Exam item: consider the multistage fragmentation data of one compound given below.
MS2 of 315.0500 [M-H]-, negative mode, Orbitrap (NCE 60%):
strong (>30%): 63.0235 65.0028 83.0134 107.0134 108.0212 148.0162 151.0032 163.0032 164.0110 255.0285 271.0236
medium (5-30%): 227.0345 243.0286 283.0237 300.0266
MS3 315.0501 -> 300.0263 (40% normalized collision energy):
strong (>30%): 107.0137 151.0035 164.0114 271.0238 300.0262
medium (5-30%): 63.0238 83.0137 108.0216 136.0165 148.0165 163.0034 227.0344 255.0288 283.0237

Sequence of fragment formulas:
C16H11O7- -(CH3)-> C15H8O7-
1. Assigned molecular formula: C16H12O7
2. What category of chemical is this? Flavonoids / Flavones
3. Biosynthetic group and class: Shikimates and Phenylpropanoids / Flavonoids / Flavonols
4. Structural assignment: COc1cc(-c2oc3cc(O)cc(O)c3c(=O)c2O)ccc1O
5. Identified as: Isorhamnetin
